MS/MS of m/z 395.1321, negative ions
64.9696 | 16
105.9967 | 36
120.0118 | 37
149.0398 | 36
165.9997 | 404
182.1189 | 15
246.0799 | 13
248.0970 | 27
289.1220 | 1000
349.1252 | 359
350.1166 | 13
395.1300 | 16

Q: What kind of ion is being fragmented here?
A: [M+HCOO]-
Q: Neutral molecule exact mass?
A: 350.1334
Q: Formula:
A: C14H26N2O4S2
Q: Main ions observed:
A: 349.1252 C14H25N2O4S2-, 289.1220 C12H21N2O4S-, 165.9997 C4H8NO2S2-
Q: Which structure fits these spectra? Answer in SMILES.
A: CC1CCC(CCC(=O)NCCS(=O)(=O)N2CCSCC2)O1
Q: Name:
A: 3-(5-methyloxolan-2-yl)-N-[2-(thiomorpholine-4-sulfonyl)ethyl]propanamide
Q: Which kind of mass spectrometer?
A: Bruker timsTOF Pro 2
Q: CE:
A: stepped 20/40/60 eV
Q: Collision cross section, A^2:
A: 203.7
